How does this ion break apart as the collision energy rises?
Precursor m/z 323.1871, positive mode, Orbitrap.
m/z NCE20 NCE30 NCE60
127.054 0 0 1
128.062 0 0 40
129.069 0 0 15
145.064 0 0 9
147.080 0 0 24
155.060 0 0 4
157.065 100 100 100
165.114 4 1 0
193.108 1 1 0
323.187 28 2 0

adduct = [M+H]+
formula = C19H22N4O
smiles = Cn1cnnc1C1CCN(C(=O)c2ccc3c(c2)CCC=C3)CC1
